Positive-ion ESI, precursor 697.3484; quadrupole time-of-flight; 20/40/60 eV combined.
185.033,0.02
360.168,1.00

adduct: [2M+Na]+
neutral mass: 337.1790
formula: C20H23N3O2
precursor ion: C40H46N6NaO4+
fragments: 360.168 C20H23N3NaO2+
rdbe: 11
smiles: Cc1ccc(C2CCCN2C(=O)CNC(=O)c2ccccn2)cc1C
